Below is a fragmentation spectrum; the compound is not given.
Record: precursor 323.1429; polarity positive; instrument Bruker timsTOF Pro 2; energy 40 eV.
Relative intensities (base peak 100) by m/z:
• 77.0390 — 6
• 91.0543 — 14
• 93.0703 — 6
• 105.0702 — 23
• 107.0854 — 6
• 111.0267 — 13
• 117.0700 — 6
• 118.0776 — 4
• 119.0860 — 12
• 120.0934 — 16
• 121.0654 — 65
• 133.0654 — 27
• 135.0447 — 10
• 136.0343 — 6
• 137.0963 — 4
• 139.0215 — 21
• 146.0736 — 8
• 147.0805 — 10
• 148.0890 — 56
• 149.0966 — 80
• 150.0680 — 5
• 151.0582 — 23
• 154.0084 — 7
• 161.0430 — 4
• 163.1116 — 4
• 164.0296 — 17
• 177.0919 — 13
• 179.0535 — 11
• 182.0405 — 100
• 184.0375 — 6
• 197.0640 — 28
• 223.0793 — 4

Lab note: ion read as [M+H]+, so M = 323.1429 - 1.0073 = 322.1356 Da.
Candidate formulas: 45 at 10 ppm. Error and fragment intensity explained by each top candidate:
C16H22N2O3S +1.6 ppm, 99%
C14H27O4PS -3.5 ppm, 81%
C11H23ClN6OS +4.2 ppm, 90%
C10H23N6O2PS +4.8 ppm, 99%
C9H19FN8O2S +6.4 ppm, 99%
Tied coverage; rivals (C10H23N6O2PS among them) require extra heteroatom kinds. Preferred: C16H22N2O3S, +1.6 ppm, RDBE 7.
Fragment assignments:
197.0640 C10H13O2S+, loss of C6H10N2O
182.0405 C9H10O2S+, loss of C7H13N2O
149.0966 C10H13O+, loss of C6H10N2O2S
148.0890 C10H12O+, loss of C6H11N2O2S
121.0654 C8H9O+, loss of C8H14N2O2S
Confirmed: CCOc1ccc(S(=O)(=O)n2cnc(C)c2)cc1C(C)(C)C (C16H22N2O3S).
